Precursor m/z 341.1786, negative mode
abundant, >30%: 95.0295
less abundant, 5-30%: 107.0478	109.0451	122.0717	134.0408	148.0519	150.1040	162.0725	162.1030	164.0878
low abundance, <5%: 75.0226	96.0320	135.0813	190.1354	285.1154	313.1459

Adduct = [M-H]-
Neutral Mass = 342.1856
Formula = C19H23FN4O
Groups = urea; benzene ring; pyrazole; aryl fluoride
Smiles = Cn1nc(C2CCC2)cc1NC(=O)N(Cc1cccc(F)c1)C1CC1
Name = 3-(3-cyclobutyl-1-methyl-1H-pyrazol-5-yl)-1-cyclopropyl-1-[(3-fluorophenyl)methyl]urea
Instrument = Bruker timsTOF Pro 2
Collision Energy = 40 eV
Ccs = 191.4
